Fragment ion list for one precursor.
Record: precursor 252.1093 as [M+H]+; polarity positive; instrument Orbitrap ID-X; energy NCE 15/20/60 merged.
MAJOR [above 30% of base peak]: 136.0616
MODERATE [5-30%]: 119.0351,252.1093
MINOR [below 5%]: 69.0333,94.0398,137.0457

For [M+H]+ the neutral molecule weighs 252.1093 - 1.0073 = 251.1020.
Q: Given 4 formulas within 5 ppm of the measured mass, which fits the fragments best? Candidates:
C10H13N5O3 +0.7 ppm, 100%
C8H15F2N5S +1.6 ppm, 2%
C10H21NO2S2 +2.6 ppm, 3%
C7H14FN5O4 -3.8 ppm, 2%
The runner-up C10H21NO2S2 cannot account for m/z 136.0616, which C10H13N5O3 explains as C5H6N5+.
Most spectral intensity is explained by C10H13N5O3; it sits at +0.7 ppm with RDBE 7.
Product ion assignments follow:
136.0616 C5H6N5+, loss of C5H8O3; protonated adenine
119.0351 C5H3N4+, loss of C5H11NO3
Bond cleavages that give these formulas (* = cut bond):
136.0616 *n1cnc2c(N)ncnc21
119.0351 *c1ncnc2c1ncn2*
The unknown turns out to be Cordycepin; its formula is C10H13N5O3 and its SMILES is Nc1ncnc2c1ncn2C1OC(CO)CC1O.
Biosynthetic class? Carbohydrates; Nucleosides; Purine nucleos(t)ides
